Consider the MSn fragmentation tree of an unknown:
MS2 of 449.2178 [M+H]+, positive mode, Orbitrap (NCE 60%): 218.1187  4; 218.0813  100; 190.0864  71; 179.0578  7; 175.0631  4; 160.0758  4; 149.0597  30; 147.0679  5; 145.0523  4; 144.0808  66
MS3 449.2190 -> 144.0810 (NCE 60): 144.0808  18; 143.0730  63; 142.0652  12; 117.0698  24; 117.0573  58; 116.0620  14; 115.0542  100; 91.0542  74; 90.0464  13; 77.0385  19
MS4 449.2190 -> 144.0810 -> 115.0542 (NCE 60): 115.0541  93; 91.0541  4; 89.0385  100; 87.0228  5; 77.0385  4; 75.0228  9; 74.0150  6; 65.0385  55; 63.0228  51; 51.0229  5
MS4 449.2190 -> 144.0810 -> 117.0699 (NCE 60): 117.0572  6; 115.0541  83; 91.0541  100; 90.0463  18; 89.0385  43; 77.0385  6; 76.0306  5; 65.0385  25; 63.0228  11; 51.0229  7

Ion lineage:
C25H29N4O4+ -(C15H19N3O4)-> C10H10N+ -(CH3N)-> C9H7+
C25H29N4O4+ -(C15H19N3O4)-> C10H10N+ -(CHN)-> C9H9+
{"formula": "C25H28N4O4", "class": "Organic acids and derivatives > Carboxylic acids and derivatives", "smiles": "COc1ccc(OC)c2c1cc(C(=O)NC(C)C(=O)NCCc1c[nH]c3ccccc13)n2C"}
